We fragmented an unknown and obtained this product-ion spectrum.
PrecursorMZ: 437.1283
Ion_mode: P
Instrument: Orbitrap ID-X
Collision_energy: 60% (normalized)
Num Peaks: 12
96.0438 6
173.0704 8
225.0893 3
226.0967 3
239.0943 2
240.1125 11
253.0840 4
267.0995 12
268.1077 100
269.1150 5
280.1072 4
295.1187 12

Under [M+H]+, neutral M equals 437.1283 - 1.0073 = 436.1210 Da.
Formula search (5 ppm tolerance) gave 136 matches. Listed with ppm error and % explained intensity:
C22H17F5N2O2 0.0 ppm, 100%
C15H20N10O2S2 -0.4 ppm, 100%
C22H20N4O4S +1.1 ppm, 100%
Product-ion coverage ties C22H20N4O4S with C22H17F5N2O2; formula assigned as C22H20N4O4S (+1.1 ppm, RDBE 15).
Major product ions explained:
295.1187 C16H15N4O2+, loss of C6H6O2S
280.1072 C16H14N3O2+, loss of C6H7NO2S
268.1077 C15H14N3O2+, loss of C7H7NO2S
240.1125 C14H14N3O+, loss of C8H7NO3S
226.0967 C13H12N3O+, loss of C9H9NO3S
Proposed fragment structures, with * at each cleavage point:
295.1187 *N1CCc2nc3cc(-c4ccc(OC)cc4)[nH]n3c(=O)c2C1
280.1072 *CCc1nc2cc(-c3ccc(OC)cc3)[nH]n2c(=O)c1C*
This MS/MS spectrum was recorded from c1ccc(S(=O)(=O)N2CCc3nc4cc(-c5ccc(OC)cc5)[nH]n4c(=O)c3C2)cc1, which has the formula C22H20N4O4S.
